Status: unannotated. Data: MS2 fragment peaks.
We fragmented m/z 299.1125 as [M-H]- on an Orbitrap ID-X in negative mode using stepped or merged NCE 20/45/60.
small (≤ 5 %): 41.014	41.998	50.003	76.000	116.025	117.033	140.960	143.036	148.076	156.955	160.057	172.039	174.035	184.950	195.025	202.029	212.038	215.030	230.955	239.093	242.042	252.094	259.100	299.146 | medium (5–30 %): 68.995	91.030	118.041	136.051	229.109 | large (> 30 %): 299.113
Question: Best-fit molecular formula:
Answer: C13H15F3N4O
Question: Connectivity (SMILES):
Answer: CC(C)(C)C(NC(=O)c1ccnc2[nH]ncc12)C(F)(F)F
